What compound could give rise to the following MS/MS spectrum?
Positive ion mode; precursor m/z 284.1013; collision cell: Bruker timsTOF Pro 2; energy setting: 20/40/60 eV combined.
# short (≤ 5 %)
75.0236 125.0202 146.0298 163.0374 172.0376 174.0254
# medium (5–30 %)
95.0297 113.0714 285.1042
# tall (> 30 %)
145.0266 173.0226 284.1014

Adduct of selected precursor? [M+H]+
From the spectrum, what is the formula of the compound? C13H12F3N3O
Please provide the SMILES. Cc1cc(NC(=O)c2cccc(C(F)(F)F)c2)n(C)n1
